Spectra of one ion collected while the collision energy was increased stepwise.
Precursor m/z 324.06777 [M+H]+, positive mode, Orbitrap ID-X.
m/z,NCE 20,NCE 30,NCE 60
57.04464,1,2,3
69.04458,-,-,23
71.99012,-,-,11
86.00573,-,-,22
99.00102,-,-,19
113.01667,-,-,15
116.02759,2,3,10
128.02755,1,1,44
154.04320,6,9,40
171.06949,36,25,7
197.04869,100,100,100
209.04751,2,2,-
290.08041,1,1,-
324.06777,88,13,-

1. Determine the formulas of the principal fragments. 197.04869 C7H9N4OS+; 171.06949 C6H11N4S+; 154.04320 C6H8N3S+; 128.02755 C4H6N3S+; 113.01667 C4H5N2S+; 99.00102 C3H3N2S+; 69.04458 C3H5N2+
2. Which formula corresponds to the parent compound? C13H14ClN5OS
3. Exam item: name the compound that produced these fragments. 1-(3-Chlorophenyl)-3-[1-(5-methyl-1,3,4-thiadiazol-2-yl)azetidin-3-yl]urea
4. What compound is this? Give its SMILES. Cc1nnc(N2CC(NC(=O)Nc3cccc(Cl)c3)C2)s1
